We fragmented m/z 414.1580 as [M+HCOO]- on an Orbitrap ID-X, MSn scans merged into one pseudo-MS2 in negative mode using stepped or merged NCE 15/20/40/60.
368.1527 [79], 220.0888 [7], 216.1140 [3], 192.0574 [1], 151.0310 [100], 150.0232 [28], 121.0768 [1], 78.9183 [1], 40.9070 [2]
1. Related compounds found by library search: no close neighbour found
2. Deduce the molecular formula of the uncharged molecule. C19H20FN5O2
3. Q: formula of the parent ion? C20H21FN5O4-
4. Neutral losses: CH2O2 (formic acid from the adduct) to 368.1527
5. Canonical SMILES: O=C(c1n[nH]c2c1CCCC2)N1CCC(Nc2nc3c(F)cccc3o2)C1
